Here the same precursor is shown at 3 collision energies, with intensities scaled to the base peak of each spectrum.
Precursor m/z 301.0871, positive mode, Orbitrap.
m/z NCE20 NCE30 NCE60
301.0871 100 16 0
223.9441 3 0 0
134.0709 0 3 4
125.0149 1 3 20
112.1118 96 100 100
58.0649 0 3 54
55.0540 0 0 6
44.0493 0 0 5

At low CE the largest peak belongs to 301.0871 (C14H19Cl2N2O+); by high CE, 112.1118 (C7H14N+) is largest.
ADDUCT: [M+H]+
FRAGMENTS: 125.0149 C7H6Cl+, 112.1118 C7H14N+, 58.0649 C3H8N+
FORMULA: C14H18Cl2N2O
SMILES: O=C(CN1CCCCCC1)Nc1cc(Cl)ccc1Cl
